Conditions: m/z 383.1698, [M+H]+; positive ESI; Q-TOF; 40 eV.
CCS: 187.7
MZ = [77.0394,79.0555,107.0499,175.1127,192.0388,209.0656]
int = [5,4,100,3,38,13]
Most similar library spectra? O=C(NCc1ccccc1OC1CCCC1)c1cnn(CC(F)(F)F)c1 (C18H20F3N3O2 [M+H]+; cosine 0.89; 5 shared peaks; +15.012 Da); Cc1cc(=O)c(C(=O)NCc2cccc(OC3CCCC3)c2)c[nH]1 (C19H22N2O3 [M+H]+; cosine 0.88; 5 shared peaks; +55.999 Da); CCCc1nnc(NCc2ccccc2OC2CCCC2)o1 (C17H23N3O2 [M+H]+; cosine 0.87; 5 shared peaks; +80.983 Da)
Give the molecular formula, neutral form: C18H21F3N4O2
Assigned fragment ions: 209.0656 C6H8F3N4O+, 192.0388 C6H5F3N3O+
Annotation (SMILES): c1(NC(=O)NCc2ccccc2OC2CCCC2)ccn(CC(F)(F)F)n1
